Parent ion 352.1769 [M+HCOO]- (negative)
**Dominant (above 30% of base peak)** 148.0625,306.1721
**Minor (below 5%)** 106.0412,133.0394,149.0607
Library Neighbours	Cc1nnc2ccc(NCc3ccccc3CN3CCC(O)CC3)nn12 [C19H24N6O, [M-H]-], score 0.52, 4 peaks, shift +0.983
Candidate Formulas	C18H21N5 (-3.3 ppm), C12H26ClN5O2 (+3.9 ppm), C18H26FNS (+5.5 ppm), C14H29NO4S (-9.9 ppm); 16 CHNOPSFCl formulas within 10 ppm
Formula	C18H21N5
Fragments	306.1721 C18H20N5-; 148.0625 C6H6N5-
Neutral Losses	CH2O2 (formic acid from the adduct) to 306.1721
Smiles	Cn1cc2c(NC3CCCC(c4ccccc4)C3)ncnc2n1
Instrument	Bruker timsTOF Pro 2
Collision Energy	40 eV
Ccs	263.0
